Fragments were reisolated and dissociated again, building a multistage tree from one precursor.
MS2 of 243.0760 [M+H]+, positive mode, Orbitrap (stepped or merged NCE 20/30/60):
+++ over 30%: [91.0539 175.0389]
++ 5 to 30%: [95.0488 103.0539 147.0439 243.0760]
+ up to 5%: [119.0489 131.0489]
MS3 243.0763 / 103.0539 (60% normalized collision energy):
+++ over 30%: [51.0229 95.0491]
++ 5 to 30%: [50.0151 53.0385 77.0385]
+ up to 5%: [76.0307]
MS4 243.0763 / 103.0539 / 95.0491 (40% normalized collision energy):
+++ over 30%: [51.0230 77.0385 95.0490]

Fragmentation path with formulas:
C13H11N2O3+, minus C5H4N2O3 gives C8H7+
- Best-fit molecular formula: C13H10N2O3
- Translate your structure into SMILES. c1(C(=O)O)oc2ccccc2c1Cn1cccn1
- Identify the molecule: 3-(1H-pyrazol-1-ylmethyl)-1-benzofuran-2-carboxylic acid
